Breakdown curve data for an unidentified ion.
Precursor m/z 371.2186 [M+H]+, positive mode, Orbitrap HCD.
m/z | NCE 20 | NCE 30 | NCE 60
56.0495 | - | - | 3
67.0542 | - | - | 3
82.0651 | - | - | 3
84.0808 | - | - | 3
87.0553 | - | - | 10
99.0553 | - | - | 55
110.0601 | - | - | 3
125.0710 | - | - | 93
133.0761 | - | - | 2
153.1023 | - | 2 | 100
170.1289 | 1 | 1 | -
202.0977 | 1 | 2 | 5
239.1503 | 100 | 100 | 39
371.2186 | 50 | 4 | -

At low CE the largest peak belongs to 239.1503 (C11H19N4O2+); by high CE, 153.1023 (C8H13N2O+) is largest.
1. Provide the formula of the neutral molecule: C19H26N6O2
2. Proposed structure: Cc1nc2ccccc2n1CCNC(=O)N1CCC(N2CCNC2=O)CC1
